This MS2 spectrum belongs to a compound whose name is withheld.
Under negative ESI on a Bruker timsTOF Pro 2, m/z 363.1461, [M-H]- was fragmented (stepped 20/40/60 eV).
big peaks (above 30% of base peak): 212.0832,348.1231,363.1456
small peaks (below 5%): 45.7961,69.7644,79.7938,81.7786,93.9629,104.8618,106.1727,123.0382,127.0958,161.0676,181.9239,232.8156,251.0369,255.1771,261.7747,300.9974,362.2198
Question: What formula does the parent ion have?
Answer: C20H19N4O3-
Question: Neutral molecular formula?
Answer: C20H20N4O3
Question: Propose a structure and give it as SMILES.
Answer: Cc1noc(C)c1C(C)C(=O)Nc1cccc(C(=O)Nc2ccccn2)c1
Question: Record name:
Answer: 3-[2-(3,5-dimethyl-1,2-oxazol-4-yl)propanamido]-N-(pyridin-2-yl)benzamide
